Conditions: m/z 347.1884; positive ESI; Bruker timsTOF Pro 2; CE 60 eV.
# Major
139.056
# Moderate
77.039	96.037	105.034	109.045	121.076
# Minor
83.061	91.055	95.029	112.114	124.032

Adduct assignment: [M+H]+
Neutral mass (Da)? 346.1805
Can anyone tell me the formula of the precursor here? C18H24FN4O2+
Assign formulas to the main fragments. 139.056 C8H8FO+, 121.076 C7H9N2+, 109.045 C7H6F+, 105.034 C7H5O+, 96.037 C6H5F+, 77.039 C6H5+
Fragment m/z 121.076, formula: C7H9N2+
Is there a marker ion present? 109.045 = fluorobenzyl, 91.055 = benzyl/tropylium, 77.039 = phenyl
Which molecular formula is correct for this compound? C18H23FN4O2
Candidate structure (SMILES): COc1ccc(CNCC2CC(=O)N(C)C2c2nccn2C)cc1F
